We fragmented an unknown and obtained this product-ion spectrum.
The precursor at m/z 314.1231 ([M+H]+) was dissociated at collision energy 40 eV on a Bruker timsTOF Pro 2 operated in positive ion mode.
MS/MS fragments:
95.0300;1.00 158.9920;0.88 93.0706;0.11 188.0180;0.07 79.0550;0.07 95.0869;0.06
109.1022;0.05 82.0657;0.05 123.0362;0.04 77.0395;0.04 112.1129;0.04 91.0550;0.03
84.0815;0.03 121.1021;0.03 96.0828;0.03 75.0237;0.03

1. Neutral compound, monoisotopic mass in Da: 313.1148
2. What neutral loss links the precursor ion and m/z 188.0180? C8H14O
3. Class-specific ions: 84.0815 = tetrahydropyridinium (piperidine type)
4. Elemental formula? C15H20FNO3S
5. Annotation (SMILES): O=S(=O)(c1cccc(F)c1)N1CCC(C2CCCO2)CC1
6. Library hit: 1-(3-fluorobenzenesulfonyl)-4-(oxolan-2-yl)piperidine
